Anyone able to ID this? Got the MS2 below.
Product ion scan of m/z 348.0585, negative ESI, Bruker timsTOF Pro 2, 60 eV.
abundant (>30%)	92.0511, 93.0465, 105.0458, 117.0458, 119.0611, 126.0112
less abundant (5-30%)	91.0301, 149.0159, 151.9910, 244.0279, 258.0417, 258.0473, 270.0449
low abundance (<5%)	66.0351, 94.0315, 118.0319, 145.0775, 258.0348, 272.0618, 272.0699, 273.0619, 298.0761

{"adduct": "[M-H]-", "formula": "C16H16ClN3O2S", "name": "N-(3-chlorophenyl)-6-(1-oxo-1lambda4-thiomorpholin-4-yl)pyridine-3-carboxamide", "smiles": "O=C(Nc1cccc(Cl)c1)c1ccc(N2CCS(=O)CC2)nc1"}
